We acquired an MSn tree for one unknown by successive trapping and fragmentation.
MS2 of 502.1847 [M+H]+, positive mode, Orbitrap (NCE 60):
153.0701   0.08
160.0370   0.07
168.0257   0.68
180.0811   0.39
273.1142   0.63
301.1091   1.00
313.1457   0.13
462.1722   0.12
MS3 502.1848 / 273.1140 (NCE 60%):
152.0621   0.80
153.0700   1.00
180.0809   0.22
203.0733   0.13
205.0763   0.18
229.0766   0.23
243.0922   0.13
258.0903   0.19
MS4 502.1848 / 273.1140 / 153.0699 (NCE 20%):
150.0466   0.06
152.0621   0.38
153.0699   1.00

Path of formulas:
C28H23F3N5O+, minus C11H10F3NO gives C17H13N4+
formula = C28H22F3N5O
name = FGFR1/DDR2 inhibitor 1
smiles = C(=O)(Nc1cccc(C(F)(F)F)c1)c1ccc(C)c(-c2ccc3c(-c4cnn(C5CC5)c4)n[nH]c3c2)c1
